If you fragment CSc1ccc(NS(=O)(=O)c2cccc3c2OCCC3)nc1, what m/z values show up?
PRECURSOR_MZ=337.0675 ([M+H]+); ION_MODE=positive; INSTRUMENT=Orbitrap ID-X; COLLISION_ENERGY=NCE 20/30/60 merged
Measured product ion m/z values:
+++ [>30%]	125.0163 [C5H5N2S+], 140.0399 [C6H8N2S+]
++ [5-30%]	105.0331 [C7H5O+], 105.0694 [C8H9+], 149.0592, 197.0263 [C9H9O3S+], 215.0370, 337.0670 [C15H17N2O3S2+]
